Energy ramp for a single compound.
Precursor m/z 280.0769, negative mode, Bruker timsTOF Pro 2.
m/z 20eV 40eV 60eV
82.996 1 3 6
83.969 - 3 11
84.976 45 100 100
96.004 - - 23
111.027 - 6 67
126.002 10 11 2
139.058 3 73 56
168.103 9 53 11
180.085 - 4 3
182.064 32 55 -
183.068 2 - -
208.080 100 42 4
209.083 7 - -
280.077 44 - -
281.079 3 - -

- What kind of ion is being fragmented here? [M-H]-
- Which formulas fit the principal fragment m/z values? 168.103 C9H14NO2-
- Which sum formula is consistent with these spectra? C12H15N3O3S
- Write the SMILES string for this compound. O=C(O)C1CC2CCCCC2N1C(=O)c1cnns1
